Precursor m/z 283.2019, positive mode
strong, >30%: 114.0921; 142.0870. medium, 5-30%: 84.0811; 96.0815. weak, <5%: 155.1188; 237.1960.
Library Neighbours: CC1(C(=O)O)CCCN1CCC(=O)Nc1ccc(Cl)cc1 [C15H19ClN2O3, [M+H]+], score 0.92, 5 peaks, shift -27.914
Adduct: [M+H]+
Formula: C15H26N2O3
Fragments: 142.0870 C7H12NO2+, 114.0921 C6H12NO+, 96.0815 C6H10N+
Groups: carboxylic acid, amide, tertiary amine, piperidine
Smiles: CN(C(=O)CN1CCCCC1C(=O)O)C1CCCCC1
Instrument: Bruker timsTOF Pro 2
Collision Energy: 40 eV
Ccs: 170.9
